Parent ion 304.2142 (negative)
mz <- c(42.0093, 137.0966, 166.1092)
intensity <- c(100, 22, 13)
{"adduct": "[M-H]-", "neutral_mass": "305.2216", "candidate_formulas": "C16H27N5O (-0.3 ppm), C16H35NS2 (+1.3 ppm), C13H28FN5O2 (-4.0 ppm), C15H31NO5 (+4.1 ppm)", "formula": "C16H27N5O", "precursor_ion": "C16H26N5O-", "fragments": "166.1092 C7H12N5-, 137.0966 C9H13O-", "smiles": "CC1CCCCC1CC(=O)N1CCCC(Cc2nn[nH]n2)C1", "instrument": "Orbitrap ID-X", "collision_energy": "NCE 60"}
